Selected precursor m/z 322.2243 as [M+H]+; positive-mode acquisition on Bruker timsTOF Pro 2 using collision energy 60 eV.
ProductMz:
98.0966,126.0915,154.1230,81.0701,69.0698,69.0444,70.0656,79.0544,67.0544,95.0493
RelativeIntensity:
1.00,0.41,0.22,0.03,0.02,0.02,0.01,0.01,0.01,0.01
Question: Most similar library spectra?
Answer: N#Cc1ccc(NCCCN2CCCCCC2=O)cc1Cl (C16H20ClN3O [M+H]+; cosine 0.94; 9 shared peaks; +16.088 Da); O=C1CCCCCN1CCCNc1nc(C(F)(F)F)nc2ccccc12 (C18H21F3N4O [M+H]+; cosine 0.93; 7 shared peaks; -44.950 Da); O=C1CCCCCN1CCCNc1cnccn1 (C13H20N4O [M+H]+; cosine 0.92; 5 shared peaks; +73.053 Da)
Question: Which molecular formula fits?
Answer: C16H27N5O2
Question: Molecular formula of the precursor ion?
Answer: C16H28N5O2+
Question: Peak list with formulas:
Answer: 154.1230 C9H16NO+; 126.0915 C7H12NO+; 98.0966 C6H12N+
Question: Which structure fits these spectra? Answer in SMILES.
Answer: C(CCNC(=O)NC(C)Cn1ccnc1)N1CCCCCC1=O
Question: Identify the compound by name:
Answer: 3-[1-(1H-imidazol-1-yl)propan-2-yl]-1-[3-(2-oxoazepan-1-yl)propyl]urea
